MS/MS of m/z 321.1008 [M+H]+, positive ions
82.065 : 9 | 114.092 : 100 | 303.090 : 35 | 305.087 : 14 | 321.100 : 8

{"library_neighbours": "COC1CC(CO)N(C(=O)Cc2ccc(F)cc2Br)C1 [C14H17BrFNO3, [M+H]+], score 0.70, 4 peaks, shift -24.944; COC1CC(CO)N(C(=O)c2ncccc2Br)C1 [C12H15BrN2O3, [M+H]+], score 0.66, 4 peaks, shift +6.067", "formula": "C16H17ClN2O3", "fragments": "303.090 C16H16ClN2O2+, 114.092 C6H12NO+, 82.065 C5H8N+", "smiles": "COC1CC(CO)N(C(=O)c2ccc3ccc(Cl)cc3n2)C1", "instrument": "Bruker timsTOF Pro 2", "collision_energy": "20 eV", "ccs": "172.4"}
